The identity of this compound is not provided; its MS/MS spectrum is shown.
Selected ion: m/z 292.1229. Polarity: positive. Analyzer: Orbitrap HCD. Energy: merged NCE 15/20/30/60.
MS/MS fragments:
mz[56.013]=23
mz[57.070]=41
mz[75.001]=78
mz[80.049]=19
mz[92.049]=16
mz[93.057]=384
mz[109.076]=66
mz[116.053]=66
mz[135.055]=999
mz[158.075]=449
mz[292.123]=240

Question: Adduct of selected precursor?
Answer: [M+H]+
Question: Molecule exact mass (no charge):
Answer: 291.1154
Question: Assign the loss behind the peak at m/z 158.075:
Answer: C7H6N2O
Question: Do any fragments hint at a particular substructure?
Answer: 57.070 = butyl cation
Question: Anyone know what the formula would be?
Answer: C13H17N5OS
Question: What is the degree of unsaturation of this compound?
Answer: 8
Question: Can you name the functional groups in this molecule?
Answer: urea, pyridine
Question: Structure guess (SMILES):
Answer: c1(NC(=O)NCc2cccnc2)nc(C(C)(C)C)ns1
